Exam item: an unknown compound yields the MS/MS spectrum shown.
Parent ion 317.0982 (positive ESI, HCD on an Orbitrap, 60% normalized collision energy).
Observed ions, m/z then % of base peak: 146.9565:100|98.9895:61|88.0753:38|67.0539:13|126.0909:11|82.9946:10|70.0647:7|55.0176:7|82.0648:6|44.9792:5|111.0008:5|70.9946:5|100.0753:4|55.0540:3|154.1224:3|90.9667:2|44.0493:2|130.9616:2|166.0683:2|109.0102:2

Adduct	[M+H]+
Formula	C13H20N2O3S2
Smiles	s1cccc1S(=O)(=O)NCC1(N2CCOCC2)CCC1
